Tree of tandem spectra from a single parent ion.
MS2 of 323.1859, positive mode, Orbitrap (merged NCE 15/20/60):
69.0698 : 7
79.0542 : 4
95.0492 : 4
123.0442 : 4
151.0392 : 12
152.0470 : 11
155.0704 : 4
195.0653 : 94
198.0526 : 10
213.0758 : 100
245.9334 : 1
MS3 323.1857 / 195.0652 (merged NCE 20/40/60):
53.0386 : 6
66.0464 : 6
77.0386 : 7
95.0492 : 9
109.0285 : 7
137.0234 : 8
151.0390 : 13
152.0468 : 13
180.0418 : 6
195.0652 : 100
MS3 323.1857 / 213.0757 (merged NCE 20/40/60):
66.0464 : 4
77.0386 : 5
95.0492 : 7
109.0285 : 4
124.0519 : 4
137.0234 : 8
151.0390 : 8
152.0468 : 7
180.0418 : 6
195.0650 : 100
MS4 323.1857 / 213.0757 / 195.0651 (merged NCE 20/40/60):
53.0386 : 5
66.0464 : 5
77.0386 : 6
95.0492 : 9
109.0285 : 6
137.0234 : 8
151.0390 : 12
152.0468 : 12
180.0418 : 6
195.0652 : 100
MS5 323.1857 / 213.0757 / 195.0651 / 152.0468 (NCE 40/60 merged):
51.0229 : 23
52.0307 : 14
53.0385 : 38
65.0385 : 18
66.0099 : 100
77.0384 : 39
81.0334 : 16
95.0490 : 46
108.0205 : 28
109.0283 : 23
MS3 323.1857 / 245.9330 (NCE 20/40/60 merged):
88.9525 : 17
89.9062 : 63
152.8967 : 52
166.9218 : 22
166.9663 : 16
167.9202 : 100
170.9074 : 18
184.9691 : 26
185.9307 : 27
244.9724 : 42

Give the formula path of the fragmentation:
C18H27O5+, minus C8H16O gives C10H11O4+
C18H27O5+, minus C8H14 gives C10H13O5+, minus H2O gives C10H11O4+, minus C2H3O gives C8H8O3+
Note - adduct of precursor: [M+H]+
Give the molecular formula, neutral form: C18H26O5
Output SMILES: COc1cc(OC)c(C(=O)OC2CC(C)CC(C)C2)cc1OC
Identity: 3,5-dimethylcyclohexyl 2,4,5-trimethoxybenzoate
